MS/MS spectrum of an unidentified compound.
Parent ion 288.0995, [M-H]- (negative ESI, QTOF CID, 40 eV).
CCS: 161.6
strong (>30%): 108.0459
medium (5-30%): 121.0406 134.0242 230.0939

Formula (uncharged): C14H15N3O4
Resolved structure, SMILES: Cc1cnn(CC(=O)Nc2cccc(OCC(=O)O)c2)c1
State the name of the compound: 2-{3-[2-(4-methyl-1H-pyrazol-1-yl)acetamido]phenoxy}acetic acid
